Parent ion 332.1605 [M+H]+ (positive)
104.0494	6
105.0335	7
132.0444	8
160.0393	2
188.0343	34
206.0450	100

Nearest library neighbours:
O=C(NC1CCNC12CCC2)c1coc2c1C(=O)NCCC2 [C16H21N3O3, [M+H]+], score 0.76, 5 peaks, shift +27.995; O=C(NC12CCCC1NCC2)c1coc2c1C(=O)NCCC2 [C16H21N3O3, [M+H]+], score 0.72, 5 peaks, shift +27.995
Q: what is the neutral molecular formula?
C17H21N3O4
Fragment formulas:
188.0343 C10H6NO3+; 132.0444 C8H6NO+
Report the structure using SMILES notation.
CNC(=O)C(CC(C)C)NC(=O)c1ccc(-c2ccco2)[nH]c1=O
Instrument:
Orbitrap ID-X
Collision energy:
NCE 60%
